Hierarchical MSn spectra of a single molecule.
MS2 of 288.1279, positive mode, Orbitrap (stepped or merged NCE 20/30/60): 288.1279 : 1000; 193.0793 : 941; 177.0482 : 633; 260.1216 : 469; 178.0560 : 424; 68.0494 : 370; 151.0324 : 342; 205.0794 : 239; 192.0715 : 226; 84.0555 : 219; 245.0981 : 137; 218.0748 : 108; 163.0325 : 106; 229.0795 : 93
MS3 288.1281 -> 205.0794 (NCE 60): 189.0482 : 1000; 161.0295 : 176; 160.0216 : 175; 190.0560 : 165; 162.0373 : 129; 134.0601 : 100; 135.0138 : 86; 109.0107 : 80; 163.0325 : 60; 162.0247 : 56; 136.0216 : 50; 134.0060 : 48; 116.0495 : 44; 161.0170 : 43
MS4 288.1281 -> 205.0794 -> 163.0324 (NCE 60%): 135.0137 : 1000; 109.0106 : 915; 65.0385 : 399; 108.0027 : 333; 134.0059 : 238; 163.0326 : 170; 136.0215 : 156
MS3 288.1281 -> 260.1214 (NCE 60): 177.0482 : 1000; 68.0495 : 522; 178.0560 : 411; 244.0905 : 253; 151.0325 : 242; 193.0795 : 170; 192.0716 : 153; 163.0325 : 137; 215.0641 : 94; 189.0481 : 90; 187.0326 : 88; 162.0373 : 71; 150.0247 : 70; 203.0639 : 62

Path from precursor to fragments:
C14H18N5S+ -(C3H5N3)-> C11H13N2S+ -(C3H6)-> C8H7N2S+
C14H18N5S+ -(N2)-> C14H18N3S+
adduct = [M+H]+
formula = C14H17N5S
smiles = CC(C)c1nc2ccc(NCc3cnnn3C)cc2s1
